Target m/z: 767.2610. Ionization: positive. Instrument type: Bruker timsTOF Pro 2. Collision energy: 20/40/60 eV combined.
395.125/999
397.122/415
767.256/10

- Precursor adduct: [2M+Na]+
- Chemical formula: C19H21ClN4O2
- RDBE: 11
